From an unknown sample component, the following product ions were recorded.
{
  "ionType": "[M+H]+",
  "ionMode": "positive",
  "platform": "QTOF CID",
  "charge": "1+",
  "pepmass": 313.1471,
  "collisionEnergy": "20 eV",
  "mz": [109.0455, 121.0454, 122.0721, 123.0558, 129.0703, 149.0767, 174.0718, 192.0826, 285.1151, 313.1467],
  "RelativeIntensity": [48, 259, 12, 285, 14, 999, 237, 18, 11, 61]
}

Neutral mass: 312.1386. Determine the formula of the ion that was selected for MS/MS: C17H18FN4O+. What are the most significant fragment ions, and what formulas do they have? 149.0767 C10H10F+; 123.0558 C6H7N2O+; 121.0454 C8H6F+; 109.0455 C7H6F+. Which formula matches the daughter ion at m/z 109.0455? C7H6F+. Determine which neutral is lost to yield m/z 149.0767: C7H8N4O. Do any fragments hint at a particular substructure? 109.0455 = fluorobenzyl. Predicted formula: C17H17FN4O. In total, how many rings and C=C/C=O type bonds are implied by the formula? 11. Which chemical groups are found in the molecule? benzene ring; pyrazole; aryl fluoride. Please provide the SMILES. Cc1cn(C)nc1-c1nc(C2(c3ccc(F)cc3)CCC2)no1.
